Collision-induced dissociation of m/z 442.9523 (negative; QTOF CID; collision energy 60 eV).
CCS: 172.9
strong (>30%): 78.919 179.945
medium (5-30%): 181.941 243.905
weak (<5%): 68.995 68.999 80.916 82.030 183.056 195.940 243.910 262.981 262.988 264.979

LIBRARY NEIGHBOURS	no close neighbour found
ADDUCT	[M+HCOO]-
FORMULA	C12H10BrF3N2O3S
SMILES	N#Cc1cc(Br)cc(S(=O)(=O)N2CCC(O)(C(F)(F)F)C2)c1
